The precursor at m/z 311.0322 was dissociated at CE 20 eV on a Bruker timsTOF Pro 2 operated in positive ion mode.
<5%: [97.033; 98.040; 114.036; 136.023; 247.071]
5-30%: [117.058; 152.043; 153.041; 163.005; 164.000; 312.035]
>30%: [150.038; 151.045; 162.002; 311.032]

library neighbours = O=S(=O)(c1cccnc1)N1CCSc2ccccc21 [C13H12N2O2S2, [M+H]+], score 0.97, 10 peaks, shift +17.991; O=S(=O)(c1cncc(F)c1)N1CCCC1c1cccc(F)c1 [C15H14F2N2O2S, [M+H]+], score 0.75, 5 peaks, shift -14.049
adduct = [M+H]+
formula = C13H11FN2O2S2
smiles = O=S(=O)(c1cncc(F)c1)N1CCSc2ccccc21
